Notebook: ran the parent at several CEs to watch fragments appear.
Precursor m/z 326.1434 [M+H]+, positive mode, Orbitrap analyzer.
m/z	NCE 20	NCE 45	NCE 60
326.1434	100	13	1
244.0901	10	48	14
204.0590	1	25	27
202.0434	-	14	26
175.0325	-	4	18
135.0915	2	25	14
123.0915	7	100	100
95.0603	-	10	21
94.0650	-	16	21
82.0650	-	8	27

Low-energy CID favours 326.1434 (C17H20N5S+), whereas high-energy CID favours 123.0915 (C7H11N2+).
FRAGMENTS	244.0901 C13H14N3S+, 204.0590 C10H10N3S+, 202.0434 C10H8N3S+, 175.0325 C9H7N2S+, 135.0915 C8H11N2+, 123.0915 C7H11N2+, 95.0603 C5H7N2+, 94.0650 C6H8N+
FORMULA	C17H19N5S
SMILES	Cc1nccn1CC1CN(c2ncnc3sc4c(c23)CCC4)C1
